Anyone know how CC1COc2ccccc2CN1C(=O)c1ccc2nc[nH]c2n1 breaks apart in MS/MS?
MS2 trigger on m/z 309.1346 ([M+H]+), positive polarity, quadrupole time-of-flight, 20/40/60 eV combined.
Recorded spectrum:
118.0408 67 (C6H4N3+)
145.0520 100 (C7H5N4+)
146.0355 9 (C7H4N3O+)
203.0936 90 (C10H11N4O+)
309.1349 17 (C17H17N4O2+)
